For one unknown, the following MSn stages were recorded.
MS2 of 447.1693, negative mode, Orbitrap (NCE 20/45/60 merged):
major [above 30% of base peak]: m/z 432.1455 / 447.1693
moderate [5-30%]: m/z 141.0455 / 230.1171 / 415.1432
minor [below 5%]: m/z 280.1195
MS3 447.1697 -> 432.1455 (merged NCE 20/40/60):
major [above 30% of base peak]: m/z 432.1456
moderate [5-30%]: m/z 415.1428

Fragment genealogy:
C24H24ClN6O- -(CH3)-> C23H21ClN6O-
Q: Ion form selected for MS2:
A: [M-H]-
Q: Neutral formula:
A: C24H25ClN6O
Q: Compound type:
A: Organoheterocyclic compounds > Piperidines > Phenylpiperidines
Q: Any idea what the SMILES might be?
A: COc1cc(N2CCC(N)CC2)ccc1Nc1ncc(Cl)c(-c2c[nH]c3ccccc23)n1
